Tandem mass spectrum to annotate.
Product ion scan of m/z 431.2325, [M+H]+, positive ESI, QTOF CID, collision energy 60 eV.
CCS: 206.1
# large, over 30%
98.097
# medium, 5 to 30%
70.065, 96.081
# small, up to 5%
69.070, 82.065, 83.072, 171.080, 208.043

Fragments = 98.097 C6H12N+; 96.081 C6H10N+; 70.065 C4H8N+
Formula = C22H31ClN6O
Smiles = Cc1cc(C)n(-c2ccc(Cl)c(C(=O)N(C)C3CCN(C4CCN(C)CC4)C3)n2)n1
